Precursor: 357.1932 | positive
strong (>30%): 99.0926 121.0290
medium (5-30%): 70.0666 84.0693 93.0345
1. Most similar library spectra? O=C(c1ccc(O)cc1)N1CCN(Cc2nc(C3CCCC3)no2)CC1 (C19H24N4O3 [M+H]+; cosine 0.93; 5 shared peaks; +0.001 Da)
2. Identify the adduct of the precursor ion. [M+H]+
3. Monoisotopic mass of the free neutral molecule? 356.1848
4. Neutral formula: C19H24N4O3
5. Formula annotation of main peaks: 121.0290 C7H5O2+, 99.0926 C5H11N2+, 93.0345 C6H5O+, 84.0693 C4H8N2+, 70.0666 C4H8N+
6. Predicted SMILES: O=C(c1ccccc1O)N1CCN(Cc2nc(C3CCCC3)no2)CC1
7. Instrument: Bruker timsTOF Pro 2
8. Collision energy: 60 eV
9. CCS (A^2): 192.9
